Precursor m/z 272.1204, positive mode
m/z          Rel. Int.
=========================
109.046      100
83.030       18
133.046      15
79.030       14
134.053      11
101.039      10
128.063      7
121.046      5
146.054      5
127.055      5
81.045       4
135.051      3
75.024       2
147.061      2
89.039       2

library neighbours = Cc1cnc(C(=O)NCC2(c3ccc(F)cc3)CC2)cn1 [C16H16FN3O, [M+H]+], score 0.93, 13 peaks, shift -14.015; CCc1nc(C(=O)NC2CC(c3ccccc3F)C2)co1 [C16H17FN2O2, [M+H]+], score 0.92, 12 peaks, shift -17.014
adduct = [M+H]+
formula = C15H14FN3O
precursor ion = C15H15FN3O+
diagnostic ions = 109.046 = fluorobenzyl
rdbe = 10
smiles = O=C(NCC1(c2ccc(F)cc2)CC1)c1cnccn1
instrument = Bruker timsTOF Pro 2
collision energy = 60 eV
